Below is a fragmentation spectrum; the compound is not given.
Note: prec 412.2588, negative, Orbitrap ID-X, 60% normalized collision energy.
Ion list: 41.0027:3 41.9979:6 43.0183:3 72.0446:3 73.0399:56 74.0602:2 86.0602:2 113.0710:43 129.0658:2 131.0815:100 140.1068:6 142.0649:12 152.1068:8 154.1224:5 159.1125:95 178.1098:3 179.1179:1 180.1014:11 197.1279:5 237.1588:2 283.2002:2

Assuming [M-H]-, subtracting the adduct gives 412.2588 + 1.0073 = 413.2661 Da for the neutral.
Formula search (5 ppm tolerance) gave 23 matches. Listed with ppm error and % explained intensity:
C17H32FN9O2 -0.5 ppm, 99%
C18H36N7O2P -1.8 ppm, 99%
C14H33F2N9O3 -3.3 ppm, 93%
C24H35N3O3 -4.3 ppm, 100%
C15H37FN7O3P -4.5 ppm, 93%
Candidate C24H35N3O3 preferred (-4.3 ppm, RDBE 9); candidates such as C17H32FN9O2 achieve the same coverage only with more heteroatom kinds.
Which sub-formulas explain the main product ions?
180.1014 C10H14NO2-, loss of C14H20N2O
159.1125 C7H15N2O2-, loss of C17H19NO
154.1224 C9H16NO-, loss of C15H18N2O2
152.1068 C9H14NO-, loss of C15H20N2O2
142.0649 C10H8N-, loss of C14H26N2O3
140.1068 C8H14NO-, loss of C16H20N2O2
41.9979 CNO-, loss of C23H34N2O2; cyanate
Fragment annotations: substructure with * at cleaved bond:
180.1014 *C(=O)C(*)NC(=O)C1CCC(C)CC1
159.1125 *NC(*)C(=O)NCCCOCC
154.1224 *C(*)NC(=O)C1CCC(C)CC1
152.1068 *C(*)NC(=O)C1CCC(C)CC1
Record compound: N-(3-ETHOXYPROPYL)-3-(1H-INDOL-3-YL)-2-[(4-METHYLCYCLOHEXYL)FORMAMIDO]PROPANAMIDE [C24H35N3O3] CCOCCCNC(=O)C(Cc1c[nH]c2ccccc12)NC(=O)C1CCC(C)CC1
